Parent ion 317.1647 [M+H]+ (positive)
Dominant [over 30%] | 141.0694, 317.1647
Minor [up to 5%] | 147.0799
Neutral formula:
C21H20N2O
What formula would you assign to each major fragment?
141.0694 C11H9+
Enter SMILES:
OCCCc1nc2ccccc2n1Cc1cccc2ccccc12
MS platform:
Orbitrap ID-X
Energy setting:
20% (normalized)
